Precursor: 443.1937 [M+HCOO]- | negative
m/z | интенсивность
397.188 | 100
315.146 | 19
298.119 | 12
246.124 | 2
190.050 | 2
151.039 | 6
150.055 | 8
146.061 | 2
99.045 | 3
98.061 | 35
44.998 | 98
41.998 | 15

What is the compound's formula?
C21H26N4O4
Which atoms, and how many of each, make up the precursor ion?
C22H27N4O6-
What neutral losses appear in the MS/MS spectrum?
CH2O2 (formic acid from the adduct) to 397.188
Any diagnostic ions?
41.998 = cyanate
SMILES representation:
COc1cccc(C(=O)NCC(=O)N2CCCCC2c2nnc(C3CCC3)o2)c1
MS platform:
Orbitrap ID-X
CE:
NCE 15/20/60 merged
